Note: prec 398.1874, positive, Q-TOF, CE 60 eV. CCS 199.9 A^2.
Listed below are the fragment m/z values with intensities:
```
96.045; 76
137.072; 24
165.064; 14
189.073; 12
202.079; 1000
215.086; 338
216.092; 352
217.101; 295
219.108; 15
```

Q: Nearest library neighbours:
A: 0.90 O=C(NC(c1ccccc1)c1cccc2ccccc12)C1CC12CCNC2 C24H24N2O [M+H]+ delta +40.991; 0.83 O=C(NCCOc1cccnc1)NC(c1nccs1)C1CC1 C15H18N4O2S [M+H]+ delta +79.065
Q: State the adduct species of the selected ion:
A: [M+H]+
Q: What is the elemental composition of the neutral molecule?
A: C25H23N3O2
Q: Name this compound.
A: 2-(2,4-dimethyl-6-oxo-1,6-dihydropyrimidin-5-yl)-N-[(naphthalen-1-yl)(phenyl)methyl]acetamide
Q: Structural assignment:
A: Cc1nc(C)c(CC(=O)NC(c2ccccc2)c2cccc3ccccc23)c(=O)[nH]1
